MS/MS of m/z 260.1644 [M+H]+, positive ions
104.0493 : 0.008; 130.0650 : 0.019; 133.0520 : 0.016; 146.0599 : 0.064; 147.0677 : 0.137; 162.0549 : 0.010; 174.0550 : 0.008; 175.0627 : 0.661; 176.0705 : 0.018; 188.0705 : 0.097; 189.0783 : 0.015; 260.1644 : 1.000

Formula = C16H21NO2
Precursor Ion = C16H22NO2+
Fragments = 188.0705 C11H10NO2+; 175.0627 C10H9NO2+; 147.0677 C9H9NO+
Groups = benzene ring; pyridine
Smiles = CCCCCCCc1[nH]c2ccccc2c(=O)c1O
Name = 2-HEPTYL-3-HYDROXY-4-QUINOLONE
Reported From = Pseudomonas aeruginosa
Instrument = Orbitrap ID-X
Collision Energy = NCE 20/60 merged
